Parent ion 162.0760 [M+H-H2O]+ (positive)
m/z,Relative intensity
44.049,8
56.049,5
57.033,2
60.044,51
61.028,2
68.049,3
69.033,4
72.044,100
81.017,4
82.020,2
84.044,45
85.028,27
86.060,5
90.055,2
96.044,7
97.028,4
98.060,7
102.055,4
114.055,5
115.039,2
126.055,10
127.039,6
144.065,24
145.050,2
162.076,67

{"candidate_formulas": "C6H13NO5 (-0.5 ppm)", "formula": "C6H13NO5", "fragments": "144.065 C6H10NO3+, 126.055 C6H8NO2+, 98.060 C5H8NO+, 85.028 C4H5O2+, 84.044 C4H6NO+, 72.044 C3H6NO+, 60.044 C2H6NO+, 44.049 C2H6N+", "class": "Organic oxygen compounds > Organooxygen compounds", "groups": "aldehyde; alcohol; primary amine", "smiles": "NC(C(O)C=O)C(O)C(O)CO", "name": "Kanosamine", "instrument": "Orbitrap ID-X", "collision_energy": "NCE 15%"}
